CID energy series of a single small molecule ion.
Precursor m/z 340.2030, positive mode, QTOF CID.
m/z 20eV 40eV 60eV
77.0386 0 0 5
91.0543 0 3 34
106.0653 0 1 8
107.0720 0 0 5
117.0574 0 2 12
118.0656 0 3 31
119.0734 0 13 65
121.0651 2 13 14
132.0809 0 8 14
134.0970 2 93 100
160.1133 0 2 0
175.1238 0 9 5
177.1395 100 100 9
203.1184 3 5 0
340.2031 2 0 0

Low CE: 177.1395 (C11H17N2+) most intense. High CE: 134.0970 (C9H12N+) most intense.
{"adduct": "[M+H]+", "fragments": "177.1395 C11H17N2+, 134.0970 C9H12N+, 132.0809 C9H10N+, 121.0651 C8H9O+, 119.0734 C8H9N+, 118.0656 C8H8N+, 117.0574 C8H7N+, 91.0543 C7H7+", "formula": "C20H25N3O2", "smiles": "COc1cccc(CNC(=O)N2CCN(c3ccccc3C)CC2)c1"}
